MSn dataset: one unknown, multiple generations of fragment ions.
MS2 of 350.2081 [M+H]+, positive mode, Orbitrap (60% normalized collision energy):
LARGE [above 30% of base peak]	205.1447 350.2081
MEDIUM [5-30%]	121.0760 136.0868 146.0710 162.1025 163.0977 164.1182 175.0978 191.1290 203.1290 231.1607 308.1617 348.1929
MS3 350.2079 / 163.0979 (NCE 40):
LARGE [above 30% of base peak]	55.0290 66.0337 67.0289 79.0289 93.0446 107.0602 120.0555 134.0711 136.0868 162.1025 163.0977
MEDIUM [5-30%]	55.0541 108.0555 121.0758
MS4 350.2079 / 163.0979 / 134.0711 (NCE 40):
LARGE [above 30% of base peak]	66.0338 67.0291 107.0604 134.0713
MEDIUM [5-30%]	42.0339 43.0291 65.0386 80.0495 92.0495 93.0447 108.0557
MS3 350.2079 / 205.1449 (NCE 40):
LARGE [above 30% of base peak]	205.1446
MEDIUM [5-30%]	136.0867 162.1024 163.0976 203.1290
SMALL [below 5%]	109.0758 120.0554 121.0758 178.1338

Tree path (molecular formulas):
C19H24N7+, minus C11H13N3 gives C8H11N4+, minus CH3N gives C7H8N3+
C19H24N7+, minus C8H7N3 gives C11H17N4+
1. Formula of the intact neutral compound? C19H23N7
2. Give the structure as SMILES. Cc1cc(N2CCN(c3cnccc3C#N)CC2)nc(N2CCCC2)n1
